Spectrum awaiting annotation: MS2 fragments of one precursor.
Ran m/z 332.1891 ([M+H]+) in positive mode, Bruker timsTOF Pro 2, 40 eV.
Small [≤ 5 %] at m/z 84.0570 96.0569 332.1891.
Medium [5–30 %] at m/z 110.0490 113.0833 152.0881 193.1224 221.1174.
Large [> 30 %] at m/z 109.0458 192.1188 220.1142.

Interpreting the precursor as [M+H]+ gives M = 332.1891 - 1.0073, i.e. 331.1818 Da.
The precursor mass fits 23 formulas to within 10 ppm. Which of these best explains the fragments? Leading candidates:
C14H23F2N5O2 -0.5 ppm, 84%
C15H27FN3O2P -2.0 ppm, 84%
C17H22FN5O +3.0 ppm, 98%
C14H26FN5OS -7.2 ppm, 82%
C12H25N7O2S +8.4 ppm, 64%
C17H22FN5O explains the most fragment signal, so it is taken as the formula (+3.0 ppm, 9 rings plus double bonds).
Working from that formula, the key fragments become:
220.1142 C13H15FNO+, loss of C4H8N4
192.1188 C12H15FN+, loss of C5H8N4O
152.0881 C9H11FN+, loss of C8H12N4O
113.0833 C4H9N4+, loss of C13H14FNO
109.0458 C7H6F+, loss of C10H17N5O; fluorobenzyl
84.0570 C3H6N3+, loss of C14H17FN2O
Identified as C1C(C(=O)NCc2nncn2C)CCCN1Cc1cccc(F)c1 (molecular formula C17H22FN5O).
Closely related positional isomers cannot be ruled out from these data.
